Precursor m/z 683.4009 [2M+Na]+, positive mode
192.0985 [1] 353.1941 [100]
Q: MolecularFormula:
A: C18H26N4O2
Q: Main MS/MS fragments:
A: 353.1941 C18H26N4NaO2+
Q: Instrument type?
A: Bruker timsTOF Pro 2
Q: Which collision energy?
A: 40 eV
Q: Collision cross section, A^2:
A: 266.6
